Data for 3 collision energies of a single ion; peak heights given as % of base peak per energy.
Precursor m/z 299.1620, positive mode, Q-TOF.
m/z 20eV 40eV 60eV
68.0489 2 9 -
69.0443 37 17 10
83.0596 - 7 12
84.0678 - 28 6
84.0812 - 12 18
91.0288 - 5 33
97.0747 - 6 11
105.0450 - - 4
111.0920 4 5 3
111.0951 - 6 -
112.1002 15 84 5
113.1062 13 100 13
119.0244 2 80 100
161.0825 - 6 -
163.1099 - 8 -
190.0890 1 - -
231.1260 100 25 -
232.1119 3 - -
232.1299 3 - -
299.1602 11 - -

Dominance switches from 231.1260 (C12H15N4O+) to 119.0244 (C6H3N2O+) across the collision energy range.
1. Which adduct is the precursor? [M+H]+
2. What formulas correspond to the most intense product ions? 231.1260 C12H15N4O+; 119.0244 C6H3N2O+; 113.1062 C6H13N2+; 112.1002 C6H12N2+; 97.0747 C5H9N2+; 91.0288 C5H3N2+; 84.0812 C5H10N+; 84.0678 C4H8N2+
3. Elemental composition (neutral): C15H18N6O
4. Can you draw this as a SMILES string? CCN1CCN(C(=O)c2c[nH]c(C#N)c2)CC1c1ncc[nH]1
